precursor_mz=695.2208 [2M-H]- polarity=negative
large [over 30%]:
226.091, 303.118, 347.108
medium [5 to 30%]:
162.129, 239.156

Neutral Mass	348.1144
Formula	C17H20N2O4S
Fragments	226.091 C11H16NO2S-; 162.129 C11H16N-
Smiles	CN(c1ccc(C(C)(C)C)cc1)S(=O)(=O)c1cc(C(=O)O)ccn1
Instrument	Bruker timsTOF Pro 2
Collision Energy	40 eV
Ccs	252.1
